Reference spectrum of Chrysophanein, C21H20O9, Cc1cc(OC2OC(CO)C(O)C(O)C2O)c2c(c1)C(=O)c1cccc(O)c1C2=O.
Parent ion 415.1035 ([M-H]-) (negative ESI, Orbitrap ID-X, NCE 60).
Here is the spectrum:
BEGIN PEAKS
m/z: 221.0600 | I: 3
m/z: 225.0548 | I: 32
m/z: 239.0705 | I: 5
m/z: 249.0548 | I: 3
m/z: 253.0494 | I: 100
m/z: 277.0493 | I: 3
END PEAKS
